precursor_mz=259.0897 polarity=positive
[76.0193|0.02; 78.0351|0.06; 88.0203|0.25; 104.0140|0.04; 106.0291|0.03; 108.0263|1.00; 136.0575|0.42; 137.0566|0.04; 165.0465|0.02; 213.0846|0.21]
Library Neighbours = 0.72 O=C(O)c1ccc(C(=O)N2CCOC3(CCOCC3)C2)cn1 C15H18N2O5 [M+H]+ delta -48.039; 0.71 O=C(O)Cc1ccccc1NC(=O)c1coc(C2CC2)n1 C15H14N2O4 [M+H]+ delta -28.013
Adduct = [M+H]+
Formula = C11H12F2N2O3
Smiles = CCN(CC(F)F)C(=O)c1ccnc(C(=O)O)c1
Instrument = Bruker timsTOF Pro 2
Collision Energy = 40 eV
Ccs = 156.4
